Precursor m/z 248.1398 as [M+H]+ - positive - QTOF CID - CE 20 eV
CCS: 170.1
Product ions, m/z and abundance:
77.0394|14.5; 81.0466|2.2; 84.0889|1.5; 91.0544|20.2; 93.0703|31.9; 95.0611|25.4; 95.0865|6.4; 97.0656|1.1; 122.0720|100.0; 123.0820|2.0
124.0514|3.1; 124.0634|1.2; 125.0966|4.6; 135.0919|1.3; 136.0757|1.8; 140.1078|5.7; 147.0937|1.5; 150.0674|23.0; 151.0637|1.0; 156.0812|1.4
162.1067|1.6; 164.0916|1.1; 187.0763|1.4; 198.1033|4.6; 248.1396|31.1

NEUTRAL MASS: 247.1321
FORMULA: C13H17N3O2
GROUPS: amide; methoxy; pyrimidine
SMILES: COC1CC(NC(=O)c2ccncn2)C12CCC2
